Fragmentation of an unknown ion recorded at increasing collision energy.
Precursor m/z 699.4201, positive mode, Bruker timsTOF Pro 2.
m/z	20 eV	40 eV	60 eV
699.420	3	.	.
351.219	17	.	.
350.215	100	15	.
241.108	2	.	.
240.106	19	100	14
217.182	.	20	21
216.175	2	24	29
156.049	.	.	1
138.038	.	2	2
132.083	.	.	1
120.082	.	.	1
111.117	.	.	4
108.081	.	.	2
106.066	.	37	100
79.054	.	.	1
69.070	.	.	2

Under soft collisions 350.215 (C20H32NO2S+) leads; under hard collisions 106.066 (C7H8N+) leads.
How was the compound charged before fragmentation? [2M+H]+. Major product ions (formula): 350.215 C20H32NO2S+, 240.106 C12H18NO2S+, 216.175 C15H22N+, 106.066 C7H8N+. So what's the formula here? C20H31NO2S. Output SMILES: O=S(Cc1cccc(NC2CCCCCCC2)c1)C1CCOCC1.
